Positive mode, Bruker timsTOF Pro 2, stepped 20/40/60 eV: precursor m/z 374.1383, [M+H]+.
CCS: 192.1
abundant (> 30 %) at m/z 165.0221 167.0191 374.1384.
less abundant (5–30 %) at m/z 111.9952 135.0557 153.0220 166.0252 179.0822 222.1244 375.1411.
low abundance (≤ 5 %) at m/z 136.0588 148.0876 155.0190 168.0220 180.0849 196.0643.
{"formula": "C18H20ClN5O2", "smiles": "CC1Cc2c(C(=O)N(C)Cc3cnc4ccc(Cl)cn34)n[nH]c2C(C)O1"}
